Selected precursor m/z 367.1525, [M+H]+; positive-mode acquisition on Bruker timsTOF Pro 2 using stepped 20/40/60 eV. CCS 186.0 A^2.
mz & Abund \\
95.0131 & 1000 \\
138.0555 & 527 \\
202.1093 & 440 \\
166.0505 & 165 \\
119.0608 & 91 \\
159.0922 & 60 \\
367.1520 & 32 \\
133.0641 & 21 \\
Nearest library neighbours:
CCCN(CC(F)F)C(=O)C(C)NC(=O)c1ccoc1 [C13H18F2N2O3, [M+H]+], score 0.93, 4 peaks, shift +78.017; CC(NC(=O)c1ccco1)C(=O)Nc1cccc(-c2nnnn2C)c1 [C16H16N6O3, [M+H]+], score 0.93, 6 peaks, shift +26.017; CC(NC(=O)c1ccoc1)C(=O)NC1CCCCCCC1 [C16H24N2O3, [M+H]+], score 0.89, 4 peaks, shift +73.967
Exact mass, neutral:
366.1440
Possible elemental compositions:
C18H18N6O3 (+3.2 ppm), C16H28FO4PS (+6.1 ppm), C17H22N2O7 (+6.9 ppm); 93 CHNOPSFCl formulas within 10 ppm
Which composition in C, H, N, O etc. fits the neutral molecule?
C18H18N6O3
Structural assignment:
CC(NC(=O)c1ccco1)C(=O)Nc1cccc(-c2nnnn2C2CC2)c1
